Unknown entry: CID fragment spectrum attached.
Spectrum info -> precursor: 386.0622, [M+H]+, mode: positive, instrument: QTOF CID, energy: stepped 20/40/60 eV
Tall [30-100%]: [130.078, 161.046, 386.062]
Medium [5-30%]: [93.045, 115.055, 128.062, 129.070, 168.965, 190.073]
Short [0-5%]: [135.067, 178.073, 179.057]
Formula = C17H16BrN5O
Smiles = Cc1cnc2nc(C(=O)N3CCC(c4cccc(Br)c4)C3)nn2c1
Name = 3-(3-bromophenyl)-1-{6-methyl-[1,2,4]triazolo[1,5-a]pyrimidine-2-carbonyl}pyrrolidine
